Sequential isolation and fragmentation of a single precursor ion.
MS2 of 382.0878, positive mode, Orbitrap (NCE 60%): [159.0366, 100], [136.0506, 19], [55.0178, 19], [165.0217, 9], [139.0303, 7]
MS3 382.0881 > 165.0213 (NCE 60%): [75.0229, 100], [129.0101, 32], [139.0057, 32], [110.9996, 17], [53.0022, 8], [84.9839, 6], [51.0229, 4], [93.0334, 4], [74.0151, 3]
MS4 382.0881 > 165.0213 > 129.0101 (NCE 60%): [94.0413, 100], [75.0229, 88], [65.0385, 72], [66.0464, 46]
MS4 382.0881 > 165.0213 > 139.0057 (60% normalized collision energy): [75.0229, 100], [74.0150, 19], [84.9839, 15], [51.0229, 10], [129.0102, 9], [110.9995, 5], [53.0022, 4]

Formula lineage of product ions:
C16H15ClF2N5O2+ -(C8H9F2N3O2)-> C8H6ClN2+ -(C2H2)-> C6H4ClN2+
1. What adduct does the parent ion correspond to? [M+H]+
2. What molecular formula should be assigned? C16H14ClF2N5O2
3. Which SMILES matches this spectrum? c1cc(Cl)ccc1-c1noc(CCNC(=O)c2cn(C)nc2C(F)F)n1
